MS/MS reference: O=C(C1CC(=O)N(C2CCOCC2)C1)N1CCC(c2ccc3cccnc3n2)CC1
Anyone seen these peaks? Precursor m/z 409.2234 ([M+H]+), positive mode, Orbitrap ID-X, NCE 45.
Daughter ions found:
70.0648: 9 <C4H8N+>
114.0910: 8 <C6H12NO+>
197.1070: 14 <C13H13N2+>
214.1338: 7 <C13H16N3+>
268.1443: 11 <C16H18N3O+>
296.1394: 100 <C17H18N3O2+>
308.1392: 5 <C18H18N3O2+>
325.1659: 3 <C18H21N4O2+>
409.2234: 4 <C23H29N4O3+>
